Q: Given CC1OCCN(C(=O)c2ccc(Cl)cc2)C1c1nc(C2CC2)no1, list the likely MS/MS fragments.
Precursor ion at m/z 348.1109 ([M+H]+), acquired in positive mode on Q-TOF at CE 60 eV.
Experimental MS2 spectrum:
strong (>30%): 111.000 138.997
medium (5-30%): 75.023
weak (<5%): 74.016 129.011
CCS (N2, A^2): 181.4
